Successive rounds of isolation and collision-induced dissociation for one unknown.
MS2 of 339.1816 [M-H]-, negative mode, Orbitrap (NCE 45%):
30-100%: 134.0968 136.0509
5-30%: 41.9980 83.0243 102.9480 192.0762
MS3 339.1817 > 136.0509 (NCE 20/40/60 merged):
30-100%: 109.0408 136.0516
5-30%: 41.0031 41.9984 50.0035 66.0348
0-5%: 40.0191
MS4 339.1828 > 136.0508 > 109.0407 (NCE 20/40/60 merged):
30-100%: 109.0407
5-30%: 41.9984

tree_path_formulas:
C19H23N4O2- -(C13H17NO)-> C6H6N3O- -(CHN)-> C5H5N2O-
{"formula": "C19H24N4O2", "smiles": "CC(C)c1cccc(NC(=O)C2CCCN(c3cn[nH]c(=O)c3)C2)c1", "name": "1-(6-OXO-1,6-DIHYDROPYRIDAZIN-4-YL)-N-[3-(PROPAN-2-YL)PHENYL]PIPERIDINE-3-CARBOXAMIDE"}
